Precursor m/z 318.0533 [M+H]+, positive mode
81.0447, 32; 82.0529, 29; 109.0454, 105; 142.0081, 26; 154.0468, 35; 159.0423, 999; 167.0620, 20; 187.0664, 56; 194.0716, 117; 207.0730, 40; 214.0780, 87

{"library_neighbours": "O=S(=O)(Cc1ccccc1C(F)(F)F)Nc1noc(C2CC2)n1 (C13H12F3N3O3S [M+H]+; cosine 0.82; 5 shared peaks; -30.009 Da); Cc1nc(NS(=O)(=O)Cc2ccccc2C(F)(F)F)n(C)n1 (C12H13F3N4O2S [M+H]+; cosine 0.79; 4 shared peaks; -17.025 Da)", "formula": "C12H10F3N3O2S", "fragments": "159.0423 C8H6F3+; 81.0447 C4H5N2+", "smiles": "O=S(=O)(Cc1ccccc1C(F)(F)F)Nc1cnccn1", "instrument": "Bruker timsTOF Pro 2", "collision_energy": "40 eV", "ccs": "162.4"}
